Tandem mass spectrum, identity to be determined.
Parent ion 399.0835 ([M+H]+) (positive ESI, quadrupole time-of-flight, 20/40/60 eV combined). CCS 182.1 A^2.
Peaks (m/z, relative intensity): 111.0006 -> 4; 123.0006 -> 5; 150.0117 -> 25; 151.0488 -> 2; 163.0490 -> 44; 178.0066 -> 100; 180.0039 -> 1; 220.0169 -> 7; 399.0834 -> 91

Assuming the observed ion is [M+H]+, M is 399.0835 - 1.0073 = 398.0762 Da.
A 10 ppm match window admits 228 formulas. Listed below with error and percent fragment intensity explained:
C12H11F5N6O4 +0.1 ppm, 100%
C16H15FN2O9 +0.2 ppm, 100%
C17H14ClF3N4O2 +1.2 ppm, 100%
Fragment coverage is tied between C17H14ClF3N4O2 and C12H11F5N6O4; the assignment is C17H14ClF3N4O2 (+1.2 ppm, RDBE 11).
Assigned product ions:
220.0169 C11H7ClNO2+, loss of C6H8F3N3
163.0490 C6H6F3N2+, loss of C11H9ClN2O2
Candidate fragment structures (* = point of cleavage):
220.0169 *C(=O)c1c(-c2ccccc2Cl)noc1C
163.0490 *Cc1nccn1CC(F)(F)F
Record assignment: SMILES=Cc1onc(-c2ccccc2Cl)c1C(=O)NCc1nccn1CC(F)(F)F; formula=C17H14ClF3N4O2
